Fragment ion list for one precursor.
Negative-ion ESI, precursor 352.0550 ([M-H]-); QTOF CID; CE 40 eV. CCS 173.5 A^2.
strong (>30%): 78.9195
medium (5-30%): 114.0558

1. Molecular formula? C16H20BrNO3
2. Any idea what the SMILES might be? CCC(Cc1ccccc1Br)C(=O)N1CCC(C(=O)O)C1
